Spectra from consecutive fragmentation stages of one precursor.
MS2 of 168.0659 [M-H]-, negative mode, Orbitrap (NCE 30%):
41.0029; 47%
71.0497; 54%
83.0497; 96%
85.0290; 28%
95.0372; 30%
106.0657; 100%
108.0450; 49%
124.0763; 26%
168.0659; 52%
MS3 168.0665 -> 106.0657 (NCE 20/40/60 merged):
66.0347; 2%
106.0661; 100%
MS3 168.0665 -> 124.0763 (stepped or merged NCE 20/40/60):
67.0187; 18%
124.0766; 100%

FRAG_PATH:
C8H10NO3- -(CH2O3)-> C7H8N-
C8H10NO3- -(CO2)-> C7H10NO-
FORMULA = C8H11NO3
SMILES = Cc1noc(C)c1CCC(=O)O
